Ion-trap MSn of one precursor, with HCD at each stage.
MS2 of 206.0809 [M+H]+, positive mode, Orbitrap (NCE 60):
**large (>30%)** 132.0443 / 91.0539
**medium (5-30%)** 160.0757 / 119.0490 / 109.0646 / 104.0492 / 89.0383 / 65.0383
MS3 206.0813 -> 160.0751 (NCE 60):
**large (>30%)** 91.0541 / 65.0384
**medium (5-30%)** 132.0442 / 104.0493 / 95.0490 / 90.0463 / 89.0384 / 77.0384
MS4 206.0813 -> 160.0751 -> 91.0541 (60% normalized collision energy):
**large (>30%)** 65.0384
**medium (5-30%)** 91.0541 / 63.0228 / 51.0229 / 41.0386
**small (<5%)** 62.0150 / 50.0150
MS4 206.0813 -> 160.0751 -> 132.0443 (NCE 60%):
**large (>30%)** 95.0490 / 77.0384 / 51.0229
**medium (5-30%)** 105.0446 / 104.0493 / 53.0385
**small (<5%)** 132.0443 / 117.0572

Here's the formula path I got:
C11H12NO3+ -(CH2O2)-> C10H10NO+ -(C3H3NO)-> C7H7+
C11H12NO3+ -(CH2O2)-> C10H10NO+ -(C2H4)-> C8H6NO+
Formula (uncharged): C11H11NO3
Give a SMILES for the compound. C(C)(C(=O)O)N1Cc2ccccc2C1=O
